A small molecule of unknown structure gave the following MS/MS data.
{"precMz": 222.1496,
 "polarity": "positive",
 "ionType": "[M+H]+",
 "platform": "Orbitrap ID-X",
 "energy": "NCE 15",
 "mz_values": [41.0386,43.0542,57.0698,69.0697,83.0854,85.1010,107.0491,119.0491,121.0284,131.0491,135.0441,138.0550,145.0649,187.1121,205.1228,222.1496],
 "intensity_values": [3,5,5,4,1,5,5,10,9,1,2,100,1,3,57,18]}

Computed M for [M+H]+: 222.1496 - 1.0073 = 221.1423
Candidates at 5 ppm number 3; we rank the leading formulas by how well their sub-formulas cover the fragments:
C13H19NO2 +3.4 ppm, 98%
C6H19N7S +0.3 ppm, 38%
C10H20FNO3 -1.8 ppm, 38%
In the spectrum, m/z 119.0491 is attributed to C8H7O+ from C13H19NO2, which C6H19N7S cannot reproduce.
Top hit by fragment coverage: C13H19NO2 [+3.4 ppm, RDBE 5]
Going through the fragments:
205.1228 C13H17O2+, loss of ammonia (H3N)
138.0550 C7H8NO2+, loss of C6H12
121.0284 C7H5O2+, loss of C6H15N
119.0491 C8H7O+, loss of C5H13NO
107.0491 C7H7O+, loss of C6H13NO
85.1010 C6H13+, loss of C7H7NO2
69.0697 C5H9+, loss of C8H11NO2
57.0698 C4H9+, loss of C9H11NO2; butyl cation
43.0542 C3H7+, loss of C10H13NO2
Possible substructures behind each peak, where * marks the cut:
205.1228 *C(=O)c1ccccc1OCCCCCC
138.0550 *Oc1ccccc1C(N)=O
121.0284 *Oc1ccccc1C(*)=O
119.0491 *CCOc1ccccc1*
Structure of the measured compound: exalamide, C13H19NO2, CCCCCCOc1ccccc1C(N)=O.
